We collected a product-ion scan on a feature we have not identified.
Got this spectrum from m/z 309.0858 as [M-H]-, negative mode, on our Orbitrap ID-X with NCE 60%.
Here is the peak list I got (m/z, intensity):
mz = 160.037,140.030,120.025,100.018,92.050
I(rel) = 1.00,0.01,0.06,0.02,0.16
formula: C15H13F3N2O2
groups: carbamate, benzene ring, pyridine, trifluoromethyl
smiles: O=C(Nc1cccc(C(F)(F)F)c1)OCCc1ccccn1
